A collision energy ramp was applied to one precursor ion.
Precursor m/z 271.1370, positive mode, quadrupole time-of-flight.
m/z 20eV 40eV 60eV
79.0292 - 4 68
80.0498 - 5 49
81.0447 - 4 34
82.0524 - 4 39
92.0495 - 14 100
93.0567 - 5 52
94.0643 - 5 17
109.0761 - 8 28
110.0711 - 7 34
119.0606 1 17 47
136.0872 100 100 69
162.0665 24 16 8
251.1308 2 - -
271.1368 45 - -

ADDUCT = [M+H]+
FORMULA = C12H16F2N4O
SMILES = CC(NC(=O)Nc1ccc(C2CC2)nn1)C(C)(F)F
